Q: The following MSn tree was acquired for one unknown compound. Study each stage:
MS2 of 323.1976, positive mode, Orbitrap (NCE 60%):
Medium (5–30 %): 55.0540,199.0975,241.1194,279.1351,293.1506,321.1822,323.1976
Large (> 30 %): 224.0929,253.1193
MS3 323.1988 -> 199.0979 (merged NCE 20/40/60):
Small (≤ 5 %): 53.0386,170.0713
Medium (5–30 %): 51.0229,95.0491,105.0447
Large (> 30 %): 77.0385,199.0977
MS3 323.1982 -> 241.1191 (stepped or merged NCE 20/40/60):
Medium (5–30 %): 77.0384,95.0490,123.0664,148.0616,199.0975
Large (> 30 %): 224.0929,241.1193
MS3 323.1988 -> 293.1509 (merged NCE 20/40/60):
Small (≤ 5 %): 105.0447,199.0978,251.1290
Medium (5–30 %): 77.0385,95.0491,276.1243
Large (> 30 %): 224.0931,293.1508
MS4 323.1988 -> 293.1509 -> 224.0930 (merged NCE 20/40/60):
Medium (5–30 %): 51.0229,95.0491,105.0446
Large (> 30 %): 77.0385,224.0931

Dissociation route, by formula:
C18H23N6+ -(C7H12N2)-> C11H11N4+
C18H23N6+ -(C6H10)-> C12H13N6+
C18H23N6+ -(C2H6)-> C16H17N6+ -(C4H7N)-> C12H10N5+
Q: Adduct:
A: [M+H]+
Q: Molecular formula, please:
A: C18H22N6
Q: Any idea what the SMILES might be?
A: N(c1ccccc1)c1nc(N2CCC(C)CC2)nc2c1cnn2C
